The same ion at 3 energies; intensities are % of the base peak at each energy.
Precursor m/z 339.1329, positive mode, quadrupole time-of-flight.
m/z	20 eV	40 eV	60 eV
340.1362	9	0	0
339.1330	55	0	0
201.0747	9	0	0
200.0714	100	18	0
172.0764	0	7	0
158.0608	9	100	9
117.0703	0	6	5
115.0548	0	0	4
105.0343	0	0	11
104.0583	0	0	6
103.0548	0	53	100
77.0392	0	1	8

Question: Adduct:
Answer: [M+H]+
Question: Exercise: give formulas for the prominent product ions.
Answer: 200.0714 C12H10NO2+
Question: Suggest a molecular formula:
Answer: C17H17F3N2O2
Question: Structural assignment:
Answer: C=CCN(CC(F)(F)F)C(=O)CCc1ncc(-c2ccccc2)o1
